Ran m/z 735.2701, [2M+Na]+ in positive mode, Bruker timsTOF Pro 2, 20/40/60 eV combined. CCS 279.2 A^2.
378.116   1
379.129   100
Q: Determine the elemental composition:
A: C17H17FN6O2
Q: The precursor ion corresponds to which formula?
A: C34H34F2N12NaO4+
